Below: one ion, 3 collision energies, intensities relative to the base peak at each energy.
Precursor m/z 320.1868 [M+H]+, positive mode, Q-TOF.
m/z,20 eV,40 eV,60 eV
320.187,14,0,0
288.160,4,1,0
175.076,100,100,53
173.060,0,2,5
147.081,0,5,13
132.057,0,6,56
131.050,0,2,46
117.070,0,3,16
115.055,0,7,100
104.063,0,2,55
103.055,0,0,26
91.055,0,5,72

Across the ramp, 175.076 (C11H11O2+) is the base peak at the low end and 115.055 (C9H7+) at the high end.
fragments	175.076 C11H11O2+, 147.081 C10H11O+, 132.057 C9H8O+, 131.050 C9H7O+, 117.070 C9H9+, 115.055 C9H7+, 104.063 C8H8+, 103.055 C8H7+
formula	C18H25NO4
smiles	c1c(C(=O)N2CC(OC)CC2COC)ccc(OC)c1C1CC1
name	(2S,4S)-1-(3-cyclopropyl-4-methoxybenzoyl)-4-methoxy-2-(methoxymethyl)pyrrolidine
